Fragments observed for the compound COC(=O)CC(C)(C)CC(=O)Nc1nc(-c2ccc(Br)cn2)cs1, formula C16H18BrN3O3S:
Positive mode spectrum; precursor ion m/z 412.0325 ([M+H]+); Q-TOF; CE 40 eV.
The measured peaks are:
255.9537; 999 | 129.0912; 181 | 281.9346; 96 | 380.0081; 80 | 228.9414; 76 | 73.0657; 56 | 213.9316; 54 | 69.0705; 53 | 157.0861; 47 | 87.0816; 43 | 97.0651; 27
CCS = 188.9
